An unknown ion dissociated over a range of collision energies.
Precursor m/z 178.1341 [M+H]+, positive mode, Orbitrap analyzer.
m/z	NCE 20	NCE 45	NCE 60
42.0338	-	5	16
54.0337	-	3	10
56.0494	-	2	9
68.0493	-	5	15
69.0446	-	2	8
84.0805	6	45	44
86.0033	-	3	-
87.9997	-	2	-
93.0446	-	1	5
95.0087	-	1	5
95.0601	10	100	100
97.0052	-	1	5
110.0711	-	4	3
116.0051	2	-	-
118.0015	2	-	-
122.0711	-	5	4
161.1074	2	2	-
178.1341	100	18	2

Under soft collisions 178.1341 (C10H16N3+) leads; under hard collisions 95.0601 (C5H7N2+) leads.
Q: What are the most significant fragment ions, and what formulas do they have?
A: 95.0601 C5H7N2+; 84.0805 C5H10N+; 68.0493 C4H6N+; 42.0338 C2H4N+
Q: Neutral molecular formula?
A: C10H15N3
Q: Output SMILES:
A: Cc1nccnc1N1CCCCC1
Q: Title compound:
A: Modaline
